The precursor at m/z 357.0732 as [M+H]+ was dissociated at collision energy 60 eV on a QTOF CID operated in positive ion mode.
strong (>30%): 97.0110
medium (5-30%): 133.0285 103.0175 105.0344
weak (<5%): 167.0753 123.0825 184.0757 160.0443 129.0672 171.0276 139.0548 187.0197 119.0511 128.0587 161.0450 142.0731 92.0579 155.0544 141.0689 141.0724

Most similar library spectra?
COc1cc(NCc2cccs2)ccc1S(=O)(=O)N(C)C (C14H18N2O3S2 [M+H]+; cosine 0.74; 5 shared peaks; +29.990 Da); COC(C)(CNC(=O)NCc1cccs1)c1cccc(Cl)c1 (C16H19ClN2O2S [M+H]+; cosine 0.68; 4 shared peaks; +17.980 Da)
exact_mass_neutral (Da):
356.0653
Which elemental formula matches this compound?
C18H16N2O2S2
Identify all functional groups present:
amide, benzene ring, thiophene
Give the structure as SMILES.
O=C(NCc1cccs1)c1cccc(C(=O)NCc2cccs2)c1
